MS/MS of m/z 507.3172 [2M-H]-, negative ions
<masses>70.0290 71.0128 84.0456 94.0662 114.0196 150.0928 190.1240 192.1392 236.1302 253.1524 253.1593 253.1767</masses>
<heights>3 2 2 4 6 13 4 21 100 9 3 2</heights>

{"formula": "C13H22N2O3", "groups": "carboxylic acid; amide; primary amine; pyrrolidine", "smiles": "CC1CC2(CCCC2)CN1C(=O)CC(N)C(=O)O", "instrument": "Bruker timsTOF Pro 2", "collision_energy": "60 eV", "ccs": "220.8"}
